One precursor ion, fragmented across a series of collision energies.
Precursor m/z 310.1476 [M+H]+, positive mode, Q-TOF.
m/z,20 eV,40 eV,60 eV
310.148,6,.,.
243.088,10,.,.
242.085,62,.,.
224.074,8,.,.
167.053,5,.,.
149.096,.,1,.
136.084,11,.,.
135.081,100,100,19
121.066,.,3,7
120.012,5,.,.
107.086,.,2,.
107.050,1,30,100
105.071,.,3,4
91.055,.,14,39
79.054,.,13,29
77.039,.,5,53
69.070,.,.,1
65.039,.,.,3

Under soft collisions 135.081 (C9H11O+) leads; under hard collisions 107.050 (C7H7O+) leads.
1. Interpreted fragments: 242.085 C11H16NO3S+, 135.081 C9H11O+, 107.050 C7H7O+, 91.055 C7H7+, 79.054 C6H7+, 77.039 C6H5+
2. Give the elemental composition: C16H23NO3S
3. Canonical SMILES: C(C(=O)NCc1cccc(OCC)c1)S(=O)C1CCCC1
